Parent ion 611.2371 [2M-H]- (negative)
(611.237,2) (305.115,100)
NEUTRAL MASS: 306.1216
FORMULA: C15H18N2O5
INSTRUMENT: Bruker timsTOF Pro 2
COLLISION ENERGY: 20 eV
CCS: 249.9
